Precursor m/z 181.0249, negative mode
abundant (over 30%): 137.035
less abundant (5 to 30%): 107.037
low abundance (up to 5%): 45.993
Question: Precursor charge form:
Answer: [M-H]-
Question: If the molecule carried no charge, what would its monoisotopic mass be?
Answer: 182.0328
Question: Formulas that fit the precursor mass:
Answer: C5H8F2N2OS (-2.0 ppm), C7H6N2O4 (-3.2 ppm), C8H7FN2S (+4.3 ppm)
Question: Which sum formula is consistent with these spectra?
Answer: C7H6N2O4
Question: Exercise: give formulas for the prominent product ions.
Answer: 137.035 C6H5N2O2-; 107.037 C6H5NO-
Question: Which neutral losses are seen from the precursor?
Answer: CO2 (carbon dioxide) to 137.035
Question: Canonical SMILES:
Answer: Nc1ccc([N+](=O)[O-])cc1C(=O)O
Question: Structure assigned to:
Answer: 2-AMINO-5-NITROBENZOIC ACID
Question: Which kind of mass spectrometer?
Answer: Orbitrap ID-X
Question: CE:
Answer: NCE 30%
